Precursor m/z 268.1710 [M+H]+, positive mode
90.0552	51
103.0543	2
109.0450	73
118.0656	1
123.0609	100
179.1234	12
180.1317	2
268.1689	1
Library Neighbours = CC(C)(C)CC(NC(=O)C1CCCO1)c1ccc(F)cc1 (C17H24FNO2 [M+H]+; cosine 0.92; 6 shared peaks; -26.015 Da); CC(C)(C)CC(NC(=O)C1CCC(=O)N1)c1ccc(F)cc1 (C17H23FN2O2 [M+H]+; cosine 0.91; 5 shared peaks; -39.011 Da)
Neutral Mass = 267.1635
Formula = C15H22FNO2
Fragments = 179.1234 C12H16F+, 123.0609 C8H8F+, 109.0450 C7H6F+, 90.0552 C3H8NO2+
Smiles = COCC(=O)NC(CC(C)(C)C)c1ccc(F)cc1
Instrument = Bruker timsTOF Pro 2
Collision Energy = 20 eV
Ccs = 163.1
